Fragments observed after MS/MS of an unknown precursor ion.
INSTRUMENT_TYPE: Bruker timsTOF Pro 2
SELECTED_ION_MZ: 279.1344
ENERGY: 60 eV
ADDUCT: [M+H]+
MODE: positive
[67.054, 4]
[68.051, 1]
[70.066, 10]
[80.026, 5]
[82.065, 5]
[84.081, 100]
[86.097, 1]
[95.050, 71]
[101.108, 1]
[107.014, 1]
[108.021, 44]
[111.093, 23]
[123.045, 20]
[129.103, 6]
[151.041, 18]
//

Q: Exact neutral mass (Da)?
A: 278.1267
Q: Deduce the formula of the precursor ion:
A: C14H19N2O4+
Q: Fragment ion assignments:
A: 123.045 C7H7O2+, 111.093 C6H11N2+, 108.021 C6H4O2+, 95.050 C6H7O+, 84.081 C5H10N+
Q: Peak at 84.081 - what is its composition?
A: C5H10N+
Q: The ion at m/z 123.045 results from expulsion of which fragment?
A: C7H12N2O2
Q: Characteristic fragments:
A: 84.081 = tetrahydropyridinium (piperidine type)
Q: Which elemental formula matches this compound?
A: C14H18N2O4
Q: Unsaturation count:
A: 7
Q: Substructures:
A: amide, lactam, phenol, methoxy, benzene ring
Q: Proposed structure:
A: COc1ccc(O)c(C(=O)NC2CCCN(C)C2=O)c1
